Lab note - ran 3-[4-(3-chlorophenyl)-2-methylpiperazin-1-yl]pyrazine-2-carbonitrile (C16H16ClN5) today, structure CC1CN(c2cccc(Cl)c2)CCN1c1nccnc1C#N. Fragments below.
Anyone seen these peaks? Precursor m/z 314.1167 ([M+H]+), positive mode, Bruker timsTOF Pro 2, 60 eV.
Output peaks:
**big peaks (above 30% of base peak)** 93.0457, 118.0659 [C8H8N+], 120.0563 [C6H6N3+], 147.0673 [C7H7N4+]
**mid-size peaks (5-30%)** 79.0301, 91.0548, 94.0417, 103.0298 [C6H3N2+], 111.0003 [C6H4Cl+], 117.0580 [C8H7N+], 121.0514 [C5H5N4+], 130.0408 [C7H4N3+], 130.0658 [C9H8N+], 140.0269 [C7H7ClN+], 144.0812 [C10H10N+], 152.0269 [C8H7ClN+]
Collision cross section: 173.7
